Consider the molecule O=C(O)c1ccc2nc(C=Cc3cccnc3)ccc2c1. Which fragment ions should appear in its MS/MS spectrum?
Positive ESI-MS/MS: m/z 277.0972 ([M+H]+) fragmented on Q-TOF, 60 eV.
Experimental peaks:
strong (>30%): 77.039 89.039 101.039 128.050 172.040 204.081 229.076 230.084 231.092
medium (5-30%): 203.073 217.078
